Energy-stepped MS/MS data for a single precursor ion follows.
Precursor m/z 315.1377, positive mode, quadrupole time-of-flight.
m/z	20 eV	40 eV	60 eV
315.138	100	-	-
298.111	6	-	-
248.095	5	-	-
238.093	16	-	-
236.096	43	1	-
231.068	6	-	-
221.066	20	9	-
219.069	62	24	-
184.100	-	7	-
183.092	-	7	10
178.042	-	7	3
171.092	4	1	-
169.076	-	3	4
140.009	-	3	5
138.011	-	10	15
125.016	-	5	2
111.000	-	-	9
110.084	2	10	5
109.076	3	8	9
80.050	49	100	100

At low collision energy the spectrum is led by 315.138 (C17H20ClN4+); at high energy, 80.050 (C5H6N+) takes over.
1. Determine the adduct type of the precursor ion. [M+H]+
2. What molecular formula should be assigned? C17H19ClN4
3. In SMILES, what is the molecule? CC(C)c1c(NCc2cc[nH]c2)cnn1-c1ccccc1Cl
